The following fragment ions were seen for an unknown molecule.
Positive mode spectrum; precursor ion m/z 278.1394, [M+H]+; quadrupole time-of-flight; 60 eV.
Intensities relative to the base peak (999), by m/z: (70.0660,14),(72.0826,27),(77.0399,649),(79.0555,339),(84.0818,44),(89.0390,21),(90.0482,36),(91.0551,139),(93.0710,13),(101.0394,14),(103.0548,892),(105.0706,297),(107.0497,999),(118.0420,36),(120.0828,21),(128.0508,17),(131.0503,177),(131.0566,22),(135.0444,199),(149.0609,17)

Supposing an [M+H]+ ion, M works out to 278.1394 - 1.0073 = 277.1321 Da.
Only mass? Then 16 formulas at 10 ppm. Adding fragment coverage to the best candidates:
C16H15N5 -2.2 ppm, 88%
C15H19NO4 +2.6 ppm, 99%
C13H16FN5O -6.4 ppm, 98%
C8H16FN7O3 +8.1 ppm, 71%
C15H20ClN3 -8.8 ppm, 93%
Result: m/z 149.0609 explained (C9H9O2+, C15H19NO4); not explained (C13H16FN5O).
Of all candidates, C15H19NO4 explains the product ions best (+2.6 ppm, RDBE 7).
Observed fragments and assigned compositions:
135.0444 C8H7O2+, loss of C7H13NO2
131.0503 C9H7O+, loss of C6H13NO3
107.0497 C7H7O+, loss of C8H13NO3
105.0706 C8H9+, loss of C7H11NO4
103.0548 C8H7+, loss of C7H13NO4
79.0555 C6H7+, loss of C9H13NO4
77.0399 C6H5+, loss of C9H15NO4; phenyl
Here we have 4-{2-[(3-methyloxolan-3-yl)carbamoyl]ethyl}benzoic acid, C15H19NO4, whose SMILES is CC1(NC(=O)CCc2ccc(C(=O)O)cc2)CCOC1.
